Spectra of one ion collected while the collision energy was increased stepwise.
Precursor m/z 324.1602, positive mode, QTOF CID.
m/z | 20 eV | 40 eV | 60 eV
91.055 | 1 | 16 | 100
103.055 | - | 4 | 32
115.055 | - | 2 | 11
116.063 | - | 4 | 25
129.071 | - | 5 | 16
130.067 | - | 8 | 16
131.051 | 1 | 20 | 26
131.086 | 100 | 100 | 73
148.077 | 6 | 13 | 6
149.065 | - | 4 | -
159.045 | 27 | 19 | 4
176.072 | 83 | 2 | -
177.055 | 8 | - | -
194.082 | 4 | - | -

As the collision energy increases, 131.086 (C10H11+) gives way to 91.055 (C7H7+) as the dominant ion.
{"adduct": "[M+H]+", "fragments": "176.072 C10H10NO2+; 159.045 C10H7O2+; 148.077 C9H10NO+; 131.086 C10H11+; 131.051 C9H7O+; 130.067 C9H8N+; 129.071 C10H9+; 116.063 C9H8+", "formula": "C20H21NO3", "name": "2-{2-[(2-methyl-2,3-dihydro-1H-inden-1-yl)carbamoyl]ethyl}benzoic acid", "smiles": "CC1Cc2ccccc2C1NC(=O)CCc1ccccc1C(=O)O"}
